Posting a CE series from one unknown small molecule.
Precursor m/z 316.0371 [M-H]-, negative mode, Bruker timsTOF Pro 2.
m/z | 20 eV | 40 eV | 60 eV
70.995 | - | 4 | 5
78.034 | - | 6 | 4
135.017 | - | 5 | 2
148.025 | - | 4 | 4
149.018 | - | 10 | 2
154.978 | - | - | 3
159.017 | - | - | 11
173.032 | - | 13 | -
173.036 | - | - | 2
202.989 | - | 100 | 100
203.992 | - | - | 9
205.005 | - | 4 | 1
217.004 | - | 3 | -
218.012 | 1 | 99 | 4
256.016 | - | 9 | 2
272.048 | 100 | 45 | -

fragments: 272.048 C11H9F3N3S-; 173.032 C7H4F3N2-; 159.017 C6H2F3N2-
formula: C12H10F3N3O2S
smiles: Cc1sc(C=Cc2cc(C(F)(F)F)nn2C)nc1C(=O)O
